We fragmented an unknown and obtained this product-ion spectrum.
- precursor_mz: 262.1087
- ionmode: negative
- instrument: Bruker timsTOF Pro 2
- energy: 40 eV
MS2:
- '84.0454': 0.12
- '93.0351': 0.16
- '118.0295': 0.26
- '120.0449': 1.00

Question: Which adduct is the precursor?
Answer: [M-H]-
Question: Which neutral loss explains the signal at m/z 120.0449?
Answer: C7H10O3
Question: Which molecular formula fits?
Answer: C14H17NO4
Question: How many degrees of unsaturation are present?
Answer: 7
Question: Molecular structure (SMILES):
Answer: CCOc1ccccc1CNC(=O)C1(C(=O)O)CC1
